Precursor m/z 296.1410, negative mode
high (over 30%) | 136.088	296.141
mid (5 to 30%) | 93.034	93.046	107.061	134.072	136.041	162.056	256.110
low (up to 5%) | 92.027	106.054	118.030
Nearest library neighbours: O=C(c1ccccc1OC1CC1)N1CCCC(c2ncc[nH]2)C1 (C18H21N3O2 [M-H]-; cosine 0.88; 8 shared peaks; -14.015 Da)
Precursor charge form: [M-H]-
What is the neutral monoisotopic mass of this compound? 297.1477
Formulas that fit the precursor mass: C8H21FN7O2P (+1.5 ppm), C17H19N3O2 (+1.8 ppm), C11H21F2N3O4 (-5.8 ppm), C11H24ClN3O4 (+9.2 ppm); 22 CHNOPSFCl formulas within 10 ppm
What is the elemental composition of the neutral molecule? C17H19N3O2
What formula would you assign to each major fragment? 256.110 C14H14N3O2-; 136.088 C7H10N3-; 134.072 C7H8N3-
Any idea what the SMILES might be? C=CCOc1ccccc1C(=O)N1CCC(c2ncc[nH]2)C1
MS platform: Bruker timsTOF Pro 2
Which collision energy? 20/40/60 eV combined
Collision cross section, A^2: 170.5
